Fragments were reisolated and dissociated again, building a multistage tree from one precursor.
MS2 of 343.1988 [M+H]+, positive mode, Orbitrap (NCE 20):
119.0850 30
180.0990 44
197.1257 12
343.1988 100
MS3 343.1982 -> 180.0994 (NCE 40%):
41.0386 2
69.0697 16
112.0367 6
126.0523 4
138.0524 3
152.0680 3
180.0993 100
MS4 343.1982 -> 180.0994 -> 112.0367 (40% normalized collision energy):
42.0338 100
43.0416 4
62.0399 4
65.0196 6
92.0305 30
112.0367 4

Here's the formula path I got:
C18H26F3N2O+ -(C10H13NO)-> C8H13F3N+ -(C5H8)-> C3H5F3N+
{"formula": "C18H25F3N2O", "smiles": "CCC(C(=O)NCC1CCN(CC(F)(F)F)CC1)c1ccccc1"}
